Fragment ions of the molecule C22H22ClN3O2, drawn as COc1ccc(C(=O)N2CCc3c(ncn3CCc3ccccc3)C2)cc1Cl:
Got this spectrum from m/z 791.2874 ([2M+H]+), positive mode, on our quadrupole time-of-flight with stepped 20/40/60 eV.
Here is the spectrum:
396.1481:100[C22H23ClN3O2+] 169.0057:9[C8H6ClO2+]
